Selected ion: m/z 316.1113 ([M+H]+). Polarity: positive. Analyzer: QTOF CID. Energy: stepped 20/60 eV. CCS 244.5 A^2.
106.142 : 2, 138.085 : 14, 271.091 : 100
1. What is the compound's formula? C16H17N3O2S
2. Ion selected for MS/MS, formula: C16H18N3O2S+
3. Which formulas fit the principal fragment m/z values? 271.091 C15H15N2OS+
4. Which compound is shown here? (3S)-2-(2,5-dimethyl-1,3-thiazole-4-carbonyl)-1,2,3,4-tetrahydroisoquinoline-3-carboxamide
5. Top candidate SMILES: Cc1nc(C(=O)N2Cc3ccccc3CC2C(N)=O)c(C)s1
